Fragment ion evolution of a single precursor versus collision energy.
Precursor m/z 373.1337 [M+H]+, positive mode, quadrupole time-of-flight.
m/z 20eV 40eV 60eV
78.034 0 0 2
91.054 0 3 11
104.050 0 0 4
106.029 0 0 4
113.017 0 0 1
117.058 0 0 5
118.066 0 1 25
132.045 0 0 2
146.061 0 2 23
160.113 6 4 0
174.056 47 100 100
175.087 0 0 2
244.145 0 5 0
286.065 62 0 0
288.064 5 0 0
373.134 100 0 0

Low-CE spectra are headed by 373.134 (C18H21N4O3S+); high-CE spectra are headed by 174.056 (C10H8NO2+).
1. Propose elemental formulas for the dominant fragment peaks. 286.065 C14H12N3O2S+; 174.056 C10H8NO2+; 146.061 C9H8NO+; 118.066 C8H8N+; 91.054 C7H7+
2. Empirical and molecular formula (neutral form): C18H20N4O3S
3. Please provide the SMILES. O=C1CCc2cc(C(=O)Nc3nc(CN4CCOCC4)cs3)ccc2N1
